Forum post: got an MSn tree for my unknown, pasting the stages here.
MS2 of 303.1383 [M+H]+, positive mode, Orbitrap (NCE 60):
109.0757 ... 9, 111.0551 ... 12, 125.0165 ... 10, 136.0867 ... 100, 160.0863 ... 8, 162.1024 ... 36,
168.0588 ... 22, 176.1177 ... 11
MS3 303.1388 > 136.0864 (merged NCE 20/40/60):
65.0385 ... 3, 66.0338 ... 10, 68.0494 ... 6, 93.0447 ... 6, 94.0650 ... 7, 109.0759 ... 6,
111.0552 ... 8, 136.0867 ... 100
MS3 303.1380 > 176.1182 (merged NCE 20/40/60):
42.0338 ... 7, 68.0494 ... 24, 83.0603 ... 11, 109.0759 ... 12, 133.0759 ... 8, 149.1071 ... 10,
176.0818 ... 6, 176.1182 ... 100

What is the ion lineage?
C14H19N6S+ -(C7H9N3S)-> C7H10N3+
Proposed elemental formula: C14H18N6S
Elucidated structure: Cc1ccnc(N2CCN(c3nnc(C4CC4)s3)CC2)n1
